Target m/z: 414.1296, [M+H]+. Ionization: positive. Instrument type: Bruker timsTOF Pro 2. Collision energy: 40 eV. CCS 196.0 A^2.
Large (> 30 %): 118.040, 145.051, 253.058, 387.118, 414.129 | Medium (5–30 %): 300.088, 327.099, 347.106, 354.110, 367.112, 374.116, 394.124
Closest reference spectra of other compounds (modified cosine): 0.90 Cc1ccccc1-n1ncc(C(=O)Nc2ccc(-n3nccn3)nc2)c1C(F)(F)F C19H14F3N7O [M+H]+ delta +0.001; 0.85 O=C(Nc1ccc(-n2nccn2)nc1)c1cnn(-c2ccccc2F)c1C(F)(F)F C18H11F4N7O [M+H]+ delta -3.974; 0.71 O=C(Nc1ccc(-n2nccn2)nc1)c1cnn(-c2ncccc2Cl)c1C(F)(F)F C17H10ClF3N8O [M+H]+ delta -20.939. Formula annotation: C19H14F3N7O. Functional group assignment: amide, benzene ring, pyridine, pyrazole, trifluoromethyl. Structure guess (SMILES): Cc1cccc(-n2ncc(C(=O)Nc3ccc(-n4nccn4)nc3)c2C(F)(F)F)c1.
